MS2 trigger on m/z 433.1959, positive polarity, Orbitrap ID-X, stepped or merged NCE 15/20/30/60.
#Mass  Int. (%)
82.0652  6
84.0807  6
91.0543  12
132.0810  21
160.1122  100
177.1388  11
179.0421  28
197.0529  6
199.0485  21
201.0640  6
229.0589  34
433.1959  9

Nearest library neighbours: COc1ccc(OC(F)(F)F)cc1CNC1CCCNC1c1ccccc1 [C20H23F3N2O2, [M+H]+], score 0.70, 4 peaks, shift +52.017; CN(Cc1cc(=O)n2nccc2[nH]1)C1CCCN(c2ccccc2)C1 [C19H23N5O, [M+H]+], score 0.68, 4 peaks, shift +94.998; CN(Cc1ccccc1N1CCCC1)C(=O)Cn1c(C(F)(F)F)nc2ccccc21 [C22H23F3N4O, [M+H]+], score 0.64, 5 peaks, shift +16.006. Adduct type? [M+H]+. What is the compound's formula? C21H23F3N6O. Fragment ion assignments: 177.1388 C11H17N2+, 160.1122 C11H14N+, 132.0810 C9H10N+, 91.0543 C7H7+, 82.0652 C5H8N+. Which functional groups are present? methoxy; secondary amine; benzene ring; piperidine; trifluoromethyl. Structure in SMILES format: COc1ccc(-n2nnnc2C(F)(F)F)cc1CNC1CCCNC1c1ccccc1. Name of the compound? Vofopitant.
